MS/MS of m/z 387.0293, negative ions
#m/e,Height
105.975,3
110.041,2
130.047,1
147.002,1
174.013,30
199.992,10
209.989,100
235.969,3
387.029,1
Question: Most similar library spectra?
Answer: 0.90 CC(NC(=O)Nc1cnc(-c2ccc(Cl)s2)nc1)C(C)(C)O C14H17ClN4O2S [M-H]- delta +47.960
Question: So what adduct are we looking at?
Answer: [M-H]-
Question: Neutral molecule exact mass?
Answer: 388.0372
Question: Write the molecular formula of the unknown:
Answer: C15H12ClF3N4OS
Question: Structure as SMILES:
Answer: O=C(Nc1cnc(-c2ccc(Cl)s2)nc1)N1CC2CC2(C(F)(F)F)C1
Question: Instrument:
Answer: Orbitrap ID-X
Question: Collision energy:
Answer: NCE 45
